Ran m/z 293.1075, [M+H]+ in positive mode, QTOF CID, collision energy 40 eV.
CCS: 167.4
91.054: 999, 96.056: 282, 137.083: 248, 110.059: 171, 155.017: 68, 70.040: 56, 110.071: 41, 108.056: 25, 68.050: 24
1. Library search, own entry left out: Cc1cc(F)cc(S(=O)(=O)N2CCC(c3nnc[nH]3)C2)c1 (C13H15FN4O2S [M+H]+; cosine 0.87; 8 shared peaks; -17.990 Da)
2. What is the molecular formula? C13H16N4O2S
3. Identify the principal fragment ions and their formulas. 155.017 C7H7O2S+; 137.083 C6H9N4+; 110.071 C5H8N3+; 96.056 C4H6N3+; 91.054 C7H7+; 70.040 C2H4N3+
4. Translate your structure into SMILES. C1C(c2nnc[nH]2)CCN1S(=O)(=O)c1ccc(C)cc1
